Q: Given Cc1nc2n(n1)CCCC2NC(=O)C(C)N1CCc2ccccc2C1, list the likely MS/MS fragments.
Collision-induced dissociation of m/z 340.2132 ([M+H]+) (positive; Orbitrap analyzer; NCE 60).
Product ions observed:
mz: 56.0493; 105.0697; 115.0541; 117.0697; 119.0854; 128.0619; 136.0869; 151.0978; 158.0965; 160.1121
int: 5; 4; 2; 16; 5; 2; 5; 2; 3; 100
ion: C3H6N+; C8H9+; C9H7+; C9H9+; C9H11+; C10H8+; C7H10N3+; C7H11N4+; C11H12N+; C11H14N+
